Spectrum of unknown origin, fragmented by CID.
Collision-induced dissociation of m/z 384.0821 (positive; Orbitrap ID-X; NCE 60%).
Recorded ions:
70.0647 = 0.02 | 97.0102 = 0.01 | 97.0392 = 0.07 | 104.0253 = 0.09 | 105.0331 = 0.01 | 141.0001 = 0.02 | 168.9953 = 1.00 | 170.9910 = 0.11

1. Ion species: [M+H]+
2. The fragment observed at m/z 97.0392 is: C4H5N2O+
3. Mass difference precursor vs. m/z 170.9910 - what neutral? C9H12FN3O2
4. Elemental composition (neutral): C16H15F2N3O4S
5. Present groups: amide, benzene ring, pyrrolidine
6. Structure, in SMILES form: S(=O)(=O)(c1ccccc1C(=O)N1CCC(Oc2cccnn2)C1)C(F)F
